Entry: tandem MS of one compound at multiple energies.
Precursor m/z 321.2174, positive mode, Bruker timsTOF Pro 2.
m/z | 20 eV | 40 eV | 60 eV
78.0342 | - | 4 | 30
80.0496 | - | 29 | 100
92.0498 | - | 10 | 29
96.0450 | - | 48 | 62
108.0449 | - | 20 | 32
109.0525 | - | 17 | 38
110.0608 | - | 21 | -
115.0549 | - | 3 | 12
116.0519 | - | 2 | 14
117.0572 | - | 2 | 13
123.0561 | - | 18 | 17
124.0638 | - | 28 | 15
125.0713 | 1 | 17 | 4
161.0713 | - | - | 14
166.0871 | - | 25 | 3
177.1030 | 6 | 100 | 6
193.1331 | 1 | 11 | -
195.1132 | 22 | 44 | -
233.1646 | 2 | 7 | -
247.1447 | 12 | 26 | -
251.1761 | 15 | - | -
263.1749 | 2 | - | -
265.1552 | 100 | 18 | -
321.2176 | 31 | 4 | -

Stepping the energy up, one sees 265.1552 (C14H21N2O3+) lose its lead to 80.0496 (C5H6N+).
1. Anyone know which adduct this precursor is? [M+H]+
2. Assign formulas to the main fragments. 265.1552 C14H21N2O3+; 251.1761 C14H23N2O2+; 247.1447 C14H19N2O2+; 195.1132 C10H15N2O2+; 193.1331 C11H17N2O+; 177.1030 C10H13N2O+; 166.0871 C9H12NO2+; 161.0713 C9H9N2O+
3. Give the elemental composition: C18H28N2O3
4. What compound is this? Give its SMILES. CC1(C)CC(NCc2ccnc(OC3CCOC3)c2)C(C)(C)O1
